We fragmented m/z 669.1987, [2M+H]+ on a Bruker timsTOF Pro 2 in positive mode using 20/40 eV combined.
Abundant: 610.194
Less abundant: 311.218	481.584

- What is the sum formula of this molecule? C19H14N2O4
- Deduce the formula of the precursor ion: C38H29N4O8+
